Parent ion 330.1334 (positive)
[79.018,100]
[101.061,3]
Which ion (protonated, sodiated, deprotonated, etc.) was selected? [M+H]+
Which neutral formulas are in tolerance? C18H19NO5 (-0.6 ppm), C10H21ClFN5O4 (-1.5 ppm), C11H24FN3O3S2 (+5.5 ppm), C9H24N5O4PS (-7.7 ppm); 47 CHNOPSFCl formulas within 10 ppm
Q: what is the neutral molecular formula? C18H19NO5
What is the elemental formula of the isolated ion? C18H20NO5+
Which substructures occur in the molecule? carboxylic acid; amide; benzene ring; furan
SMILES: O=C(NCc1ccc(C(=O)O)o1)c1cccc(OC2CCCC2)c1
Which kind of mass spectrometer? Bruker timsTOF Pro 2
CE: 60 eV
Collision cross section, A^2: 192.7
